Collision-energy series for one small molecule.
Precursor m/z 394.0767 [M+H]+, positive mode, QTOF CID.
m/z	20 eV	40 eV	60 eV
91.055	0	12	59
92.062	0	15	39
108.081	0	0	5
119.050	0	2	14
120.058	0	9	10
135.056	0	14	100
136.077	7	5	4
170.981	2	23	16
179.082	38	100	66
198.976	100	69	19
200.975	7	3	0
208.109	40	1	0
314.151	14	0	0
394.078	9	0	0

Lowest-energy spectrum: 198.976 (C8H8BrO+) on top. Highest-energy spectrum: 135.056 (C7H7N2O+) on top.
formula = C17H20BrN3O3
smiles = CC1Cc2c(C(=O)N3CCCc4oc(Br)cc4C3)n[nH]c2C(C)O1
